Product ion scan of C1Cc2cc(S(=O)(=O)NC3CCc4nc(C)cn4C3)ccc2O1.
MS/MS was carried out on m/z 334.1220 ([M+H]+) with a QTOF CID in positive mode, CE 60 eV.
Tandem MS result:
strong (>30%): 96.0688 109.0766 123.0924 121.0767 122.0748 119.0510 95.0611
medium (5-30%): 91.0550 135.0924 133.0767 135.0447 136.0887 107.0574 81.0455 120.0688 108.0685
CCS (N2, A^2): 180.6
